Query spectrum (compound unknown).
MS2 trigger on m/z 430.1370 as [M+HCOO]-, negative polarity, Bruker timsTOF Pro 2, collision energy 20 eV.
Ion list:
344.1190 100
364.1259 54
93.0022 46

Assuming [M+HCOO]-, what neutral mass results? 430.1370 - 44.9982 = 385.1388 Da.
Elemental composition C16H21F2N5O2S (+1.0 ppm, RDBE 8), picked from 106 formulas within 10 ppm.
Interpreting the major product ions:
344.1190 C16H18N5O2S-, loss of CH4F2O2
93.0022 C2H5O2S-, loss of C15H17F2N5O2
What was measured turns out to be CCS(=O)(=O)N1CCc2c(cccc2NCc2ncnn2CC(F)F)C1, i.e. C16H21F2N5O2S.
Similar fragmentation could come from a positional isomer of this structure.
